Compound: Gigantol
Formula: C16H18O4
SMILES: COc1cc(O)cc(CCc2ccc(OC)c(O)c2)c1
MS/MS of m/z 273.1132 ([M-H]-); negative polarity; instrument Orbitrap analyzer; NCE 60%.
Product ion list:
peak;ProductMz;height
1;121.0291;999
2;93.0341;361
3;122.0369;202
4;136.0525;117
5;91.0186;79
6;151.0397;60
